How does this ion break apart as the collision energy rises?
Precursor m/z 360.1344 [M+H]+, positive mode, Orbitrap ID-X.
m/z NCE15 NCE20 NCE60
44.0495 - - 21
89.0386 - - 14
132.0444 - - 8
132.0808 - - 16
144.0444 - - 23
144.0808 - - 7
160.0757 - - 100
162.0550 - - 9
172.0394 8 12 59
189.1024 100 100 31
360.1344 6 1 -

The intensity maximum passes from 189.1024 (C11H13N2O+) at low energy to 160.0757 (C10H10NO+) at high energy.
State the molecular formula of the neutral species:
C21H17N3O3
Top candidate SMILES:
O=C(c1c[nH]c(=O)c2ccccc12)N1CCC2(C1)C(=O)Nc1ccccc12
